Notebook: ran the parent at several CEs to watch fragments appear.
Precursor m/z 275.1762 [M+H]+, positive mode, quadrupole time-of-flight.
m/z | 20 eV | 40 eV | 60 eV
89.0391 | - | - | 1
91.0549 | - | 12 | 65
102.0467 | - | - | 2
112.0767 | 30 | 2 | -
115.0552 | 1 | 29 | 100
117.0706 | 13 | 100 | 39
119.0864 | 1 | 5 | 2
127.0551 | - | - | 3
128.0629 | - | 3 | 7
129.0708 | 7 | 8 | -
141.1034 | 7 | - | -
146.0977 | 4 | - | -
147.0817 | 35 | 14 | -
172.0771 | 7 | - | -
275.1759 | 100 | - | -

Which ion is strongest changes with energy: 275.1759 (C16H23N2O2+) at the low end, 115.0552 (C9H7+) at the high end.
fragments	147.0817 C10H11O+, 117.0706 C9H9+, 115.0552 C9H7+, 112.0767 C6H10NO+, 91.0549 C7H7+
formula	C16H22N2O2
smiles	CC1CN(C(=O)NCc2cccc3c2CCOC3)C1C
